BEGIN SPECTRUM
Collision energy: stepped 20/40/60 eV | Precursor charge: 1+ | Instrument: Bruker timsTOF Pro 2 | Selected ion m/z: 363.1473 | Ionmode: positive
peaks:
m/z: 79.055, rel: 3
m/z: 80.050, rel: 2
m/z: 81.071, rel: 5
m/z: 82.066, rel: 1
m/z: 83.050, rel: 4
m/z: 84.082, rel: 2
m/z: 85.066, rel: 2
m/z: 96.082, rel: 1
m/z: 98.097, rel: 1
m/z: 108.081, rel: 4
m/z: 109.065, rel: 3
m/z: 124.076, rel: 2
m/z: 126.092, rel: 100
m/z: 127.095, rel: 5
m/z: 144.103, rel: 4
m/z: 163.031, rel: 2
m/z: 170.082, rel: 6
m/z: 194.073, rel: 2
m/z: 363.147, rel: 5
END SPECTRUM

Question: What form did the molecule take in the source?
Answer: [M+H]+
Question: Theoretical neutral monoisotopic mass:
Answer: 362.1390
Question: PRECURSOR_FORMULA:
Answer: C17H20FN4O4+
Question: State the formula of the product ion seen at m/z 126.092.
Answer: C7H12NO+
Question: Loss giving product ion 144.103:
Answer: C10H6FN3O2
Question: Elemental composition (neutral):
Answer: C17H19FN4O4
Question: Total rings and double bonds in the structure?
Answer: 10
Question: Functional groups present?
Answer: carboxylic acid, urea, benzene ring, piperidine, aryl fluoride
Question: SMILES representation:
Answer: O=C(O)CC1CCCN(C(=O)NCc2nc(-c3cccc(F)c3)no2)C1
